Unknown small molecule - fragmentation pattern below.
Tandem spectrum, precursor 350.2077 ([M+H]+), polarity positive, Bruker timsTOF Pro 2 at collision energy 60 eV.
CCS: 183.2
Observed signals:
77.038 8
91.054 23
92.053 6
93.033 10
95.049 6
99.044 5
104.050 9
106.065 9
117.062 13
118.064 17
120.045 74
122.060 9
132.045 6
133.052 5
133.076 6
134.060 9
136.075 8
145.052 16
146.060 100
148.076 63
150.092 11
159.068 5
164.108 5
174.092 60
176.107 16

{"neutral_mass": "349.2002", "precursor_ion": "C18H28N3O4+", "fragments": "176.107 C11H14NO+; 174.092 C11H12NO+; 148.076 C9H10NO+; 146.060 C9H8NO+; 145.052 C9H7NO+; 120.045 C7H6NO+; 118.064 C8H8N+; 91.054 C7H7+", "formula": "C18H27N3O4", "rdbe": "7", "groups": "aniline nitrogen; urea; benzene ring", "smiles": "CCN1CC(CN(C)C(=O)NCC2COCCO2)Oc2ccccc21"}
